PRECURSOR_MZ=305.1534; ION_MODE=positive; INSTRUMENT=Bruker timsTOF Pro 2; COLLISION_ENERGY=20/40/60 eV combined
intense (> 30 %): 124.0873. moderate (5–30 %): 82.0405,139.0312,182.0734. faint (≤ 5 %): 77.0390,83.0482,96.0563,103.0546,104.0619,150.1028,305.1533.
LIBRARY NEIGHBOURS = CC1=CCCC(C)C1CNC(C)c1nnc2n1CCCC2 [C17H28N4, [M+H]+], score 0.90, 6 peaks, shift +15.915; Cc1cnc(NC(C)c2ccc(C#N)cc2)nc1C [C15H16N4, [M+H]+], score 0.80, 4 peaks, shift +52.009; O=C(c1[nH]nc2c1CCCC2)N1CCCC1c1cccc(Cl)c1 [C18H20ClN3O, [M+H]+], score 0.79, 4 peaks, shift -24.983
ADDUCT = [M+H]+
NEUTRAL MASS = 304.1455
FORMULA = C16H21ClN4
FRAGMENTS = 182.0734 C10H13ClN+; 139.0312 C8H8Cl+; 124.0873 C6H10N3+; 103.0546 C8H7+; 82.0405 C3H4N3+
SMILES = Cc1ccc(CNC(C)c2nnc3n2CCCC3)cc1Cl
